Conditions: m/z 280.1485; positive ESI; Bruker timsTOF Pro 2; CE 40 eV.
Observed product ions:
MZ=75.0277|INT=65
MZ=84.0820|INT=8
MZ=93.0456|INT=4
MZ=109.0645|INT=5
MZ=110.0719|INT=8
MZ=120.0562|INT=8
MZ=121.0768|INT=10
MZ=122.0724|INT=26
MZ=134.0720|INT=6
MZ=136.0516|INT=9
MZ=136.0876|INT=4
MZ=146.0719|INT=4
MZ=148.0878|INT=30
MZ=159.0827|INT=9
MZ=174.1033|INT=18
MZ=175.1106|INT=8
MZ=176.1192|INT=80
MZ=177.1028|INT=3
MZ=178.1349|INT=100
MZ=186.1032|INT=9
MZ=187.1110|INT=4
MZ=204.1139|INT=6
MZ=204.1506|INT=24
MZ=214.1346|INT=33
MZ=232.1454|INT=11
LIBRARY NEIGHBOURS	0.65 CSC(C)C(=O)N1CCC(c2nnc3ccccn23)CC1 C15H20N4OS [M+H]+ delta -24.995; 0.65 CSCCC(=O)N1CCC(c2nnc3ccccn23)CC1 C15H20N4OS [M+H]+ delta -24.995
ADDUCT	[M+H]+
FORMULA	C14H21N3OS
PRECURSOR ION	C14H22N3OS+
GROUPS	amide, thioether, pyridine, piperidine
SMILES	n1cccc(NC(=O)C(C)SC)c1N1CCCCC1
